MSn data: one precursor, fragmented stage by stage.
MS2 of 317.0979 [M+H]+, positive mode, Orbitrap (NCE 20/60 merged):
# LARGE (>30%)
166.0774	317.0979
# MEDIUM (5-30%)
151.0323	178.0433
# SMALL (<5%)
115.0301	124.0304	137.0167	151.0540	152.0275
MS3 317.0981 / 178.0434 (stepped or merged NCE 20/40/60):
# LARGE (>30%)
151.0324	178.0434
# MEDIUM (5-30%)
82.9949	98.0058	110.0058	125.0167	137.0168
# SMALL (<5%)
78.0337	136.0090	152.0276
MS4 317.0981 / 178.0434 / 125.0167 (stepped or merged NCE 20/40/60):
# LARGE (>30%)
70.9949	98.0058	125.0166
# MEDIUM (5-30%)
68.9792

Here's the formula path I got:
C14H14FN6S+, minus C6H6FN3 gives C8H8N3S+, minus C3H3N gives C5H5N2S+
formula: C14H13FN6S
smiles: Fc1cnc(N2CCN(c3nc4cnccc4s3)CC2)nc1
